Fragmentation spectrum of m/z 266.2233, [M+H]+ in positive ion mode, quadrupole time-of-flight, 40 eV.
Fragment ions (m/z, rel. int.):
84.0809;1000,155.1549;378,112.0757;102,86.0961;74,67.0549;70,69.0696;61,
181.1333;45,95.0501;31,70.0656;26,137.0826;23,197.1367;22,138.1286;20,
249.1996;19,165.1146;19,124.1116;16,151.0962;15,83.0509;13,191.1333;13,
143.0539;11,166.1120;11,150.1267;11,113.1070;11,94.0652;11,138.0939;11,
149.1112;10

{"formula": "C15H27N3O", "smiles": "NC1CCCC1C(=O)N1CCC(CN2CCCC2)C1"}
